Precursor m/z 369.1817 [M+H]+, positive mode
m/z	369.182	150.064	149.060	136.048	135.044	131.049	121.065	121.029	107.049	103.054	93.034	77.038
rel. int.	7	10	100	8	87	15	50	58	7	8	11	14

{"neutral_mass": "368.1736", "formula": "C21H24N2O4", "fragments": "149.060 C9H9O2+; 135.044 C8H7O2+; 121.029 C7H5O2+", "diagnostic_ions": "135.044 = methylenedioxybenzyl or methoxybenzoyl; 77.038 = phenyl", "smiles": "CCOc1ccccc1C(=O)N1CCN(C(=O)c2ccc(OC)cc2)CC1", "name": "1-(2-ethoxybenzoyl)-4-(4-methoxybenzoyl)piperazine", "instrument": "Bruker timsTOF Pro 2", "collision_energy": "stepped 20/40/60 eV", "ccs": "193.0"}
